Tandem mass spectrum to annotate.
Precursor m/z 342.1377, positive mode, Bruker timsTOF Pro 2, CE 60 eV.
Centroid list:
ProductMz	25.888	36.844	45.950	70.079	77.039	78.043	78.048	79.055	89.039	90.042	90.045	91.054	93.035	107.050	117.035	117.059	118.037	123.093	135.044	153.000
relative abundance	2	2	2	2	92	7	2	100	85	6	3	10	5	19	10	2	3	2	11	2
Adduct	[M+H]+
Formula	C16H23NO5S
Smiles	CCC(C)(C)OC1CN(S(=O)(=O)c2cccc(CC(=O)O)c2)C1
